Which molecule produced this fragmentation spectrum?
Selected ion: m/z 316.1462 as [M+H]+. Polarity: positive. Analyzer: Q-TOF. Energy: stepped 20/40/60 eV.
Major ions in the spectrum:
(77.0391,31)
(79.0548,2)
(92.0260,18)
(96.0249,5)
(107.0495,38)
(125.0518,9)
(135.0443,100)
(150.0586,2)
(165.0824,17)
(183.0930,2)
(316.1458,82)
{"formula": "C17H18FN3O2", "smiles": "COc1cccc(C(=O)NC2CCN(c3ncccc3F)C2)c1"}
